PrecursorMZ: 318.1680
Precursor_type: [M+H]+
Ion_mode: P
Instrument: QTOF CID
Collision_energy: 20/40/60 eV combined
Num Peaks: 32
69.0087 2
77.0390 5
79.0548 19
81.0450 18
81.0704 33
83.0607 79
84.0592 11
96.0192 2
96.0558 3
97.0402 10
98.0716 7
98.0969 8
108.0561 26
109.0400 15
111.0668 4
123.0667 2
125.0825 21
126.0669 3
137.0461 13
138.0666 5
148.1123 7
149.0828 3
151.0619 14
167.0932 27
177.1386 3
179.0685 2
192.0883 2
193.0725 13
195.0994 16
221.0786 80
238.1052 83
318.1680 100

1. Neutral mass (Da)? 317.1600
2. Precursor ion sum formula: C14H20N7O2+
3. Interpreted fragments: 238.1052 C8H12N7O2+, 221.0786 C8H9N6O2+, 195.0994 C7H11N6O+, 109.0400 C5H5N2O+, 83.0607 C4H7N2+, 81.0704 C6H9+, 81.0450 C4H5N2+, 79.0548 C6H7+
4. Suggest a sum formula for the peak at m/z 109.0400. C5H5N2O+
5. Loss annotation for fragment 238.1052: C6H8
6. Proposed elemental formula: C14H19N7O2
7. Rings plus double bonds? 9
8. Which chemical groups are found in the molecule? urea
9. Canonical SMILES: Cc1nc(Cn2nnc(NC(=O)NC3CC=CCC3)c2C)no1
